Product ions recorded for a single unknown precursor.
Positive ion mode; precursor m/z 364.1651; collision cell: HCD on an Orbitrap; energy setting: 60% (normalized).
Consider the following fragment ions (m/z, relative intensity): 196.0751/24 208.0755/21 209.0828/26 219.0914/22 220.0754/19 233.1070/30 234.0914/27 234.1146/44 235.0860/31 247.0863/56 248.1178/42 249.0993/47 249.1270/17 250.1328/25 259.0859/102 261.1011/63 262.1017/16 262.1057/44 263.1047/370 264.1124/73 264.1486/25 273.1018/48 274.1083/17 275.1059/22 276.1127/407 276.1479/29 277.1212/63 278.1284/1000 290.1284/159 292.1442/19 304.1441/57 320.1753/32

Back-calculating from [M+H]+, 364.1651 - 1.0073 yields a neutral mass of 363.1578 Da.
Of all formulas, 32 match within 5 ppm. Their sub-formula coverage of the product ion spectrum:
C13H25N5O5S +0.5 ppm, 96%
C21H21N3O3 -1.3 ppm, 96%
C15H22N7O2P +1.6 ppm, 93%
C11H27FN3O7P +2.1 ppm, 88%
C14H18FN9O2 +3.0 ppm, 97%
Equal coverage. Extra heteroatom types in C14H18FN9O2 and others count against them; C21H21N3O3 stands (-1.3 ppm, RDBE 13).
What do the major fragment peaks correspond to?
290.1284 C18H16N3O+, loss of C3H6O2 (methyl acetate or propionic acid)
278.1284 C17H16N3O+, loss of C4H6O2
276.1127 C17H14N3O+, loss of C4H8O2
264.1124 C16H14N3O+, loss of C5H8O2
259.0859 C17H11N2O+, loss of C4H11NO2
Which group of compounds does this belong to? Organoheterocyclic compounds > Quinolines and derivatives > Quinoline carboxylic acids
Conclusion: Ozenoxacin, C21H21N3O3, CNc1ncc(-c2ccc3c(=O)c(C(=O)O)cn(C4CC4)c3c2C)cc1C.
